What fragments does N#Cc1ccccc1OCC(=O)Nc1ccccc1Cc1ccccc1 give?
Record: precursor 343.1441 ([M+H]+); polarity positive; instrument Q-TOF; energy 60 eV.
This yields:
mass/charge;Height;Ion
65.0389;5;C5H5+
77.0388;2;C6H5+
91.0545;100;C7H7+
102.0339;5;C7H4N+
104.0502;2;C7H6N+
106.0654;3;C7H8N+
118.0656;12;C8H8N+
165.0706;3;C13H9+
167.0756;2;
180.0822;3;C13H10N+
182.0970;3;C13H12N+
